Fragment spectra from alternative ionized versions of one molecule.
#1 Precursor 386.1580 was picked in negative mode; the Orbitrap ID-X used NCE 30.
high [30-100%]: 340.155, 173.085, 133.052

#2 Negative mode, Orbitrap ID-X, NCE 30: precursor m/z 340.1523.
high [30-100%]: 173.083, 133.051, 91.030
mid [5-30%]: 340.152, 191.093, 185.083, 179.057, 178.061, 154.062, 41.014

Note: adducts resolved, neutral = 341.1598 from 386.1580 as [M+HCOO]-, 341.1596 from 340.1523 as [M-H]-.
FORMULA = C16H19N7O2
FRAGMENTS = from the [M+HCOO]- precursor, 133.052 C6H5N4-
SMILES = Cn1c(N2CCC(Nc3ncnn4cccc34)C2)cc(=O)n(C)c1=O
